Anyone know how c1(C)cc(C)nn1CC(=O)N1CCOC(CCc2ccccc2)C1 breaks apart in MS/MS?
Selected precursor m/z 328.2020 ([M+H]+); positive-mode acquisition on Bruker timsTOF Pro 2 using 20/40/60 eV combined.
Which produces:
big peaks (>30%): 109.0765 [C6H9N2+]	328.2025 [C19H26N3O2+]
mid-size peaks (5-30%): 91.0546 [C7H7+]	131.0861 [C10H11+]
small peaks (<5%): 68.0500 [C4H6N+]	79.0547 [C6H7+]	80.0509 [C5H6N+]	82.0654 [C5H8N+]	155.0822	180.1132 [C9H14N3O+]	202.1228 [C13H16NO+]	204.1388 [C13H18NO+]
